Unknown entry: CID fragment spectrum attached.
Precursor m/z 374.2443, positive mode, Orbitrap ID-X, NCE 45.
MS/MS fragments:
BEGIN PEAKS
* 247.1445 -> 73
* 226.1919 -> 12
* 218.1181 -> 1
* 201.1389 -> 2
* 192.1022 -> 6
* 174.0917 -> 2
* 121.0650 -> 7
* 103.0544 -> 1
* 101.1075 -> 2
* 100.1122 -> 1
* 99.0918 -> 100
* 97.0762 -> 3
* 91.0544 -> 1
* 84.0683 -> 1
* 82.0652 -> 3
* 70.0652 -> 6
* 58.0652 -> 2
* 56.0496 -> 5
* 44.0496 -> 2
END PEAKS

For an [M+H]+ ion, the uncharged species has mass 374.2443 - 1.0073 = 373.2370 Da.
Got 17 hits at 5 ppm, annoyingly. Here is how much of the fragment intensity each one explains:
C12H33FN7O3P +1.0 ppm, 86%
C21H31N3O3 +1.3 ppm, 100%
C11H29F2N9O3 +2.4 ppm, 84%
C16H32ClN7O +3.6 ppm, 98%
C15H32N7O2P +4.1 ppm, 66%
Preferred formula C21H31N3O3 -- +1.3 ppm, RDBE 8, strongest fragment support.
My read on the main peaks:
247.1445 C14H19N2O2+, loss of C7H13NO
226.1919 C12H24N3O+, loss of C9H8O2
192.1022 C11H14NO2+, loss of C10H18N2O
121.0650 C8H9O+, loss of C13H23N3O2
99.0918 C5H11N2+, loss of C16H21NO3
70.0652 C4H8N+, loss of C17H24N2O3
56.0496 C3H6N+, loss of C18H26N2O3
Substructures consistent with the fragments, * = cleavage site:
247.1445 *CN1CCN(C(=O)C(O)Cc2ccccc2)CC1
226.1919 *N1CCN(CC(=O)N2CCCCCC2)CC1
121.0650 *C(O)Cc1ccccc1
99.0918 *CN1CCN(*)CC1
Candidate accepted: O=C(CN1CCN(C(=O)C(O)Cc2ccccc2)CC1)N1CCCCCC1, C21H31N3O3.
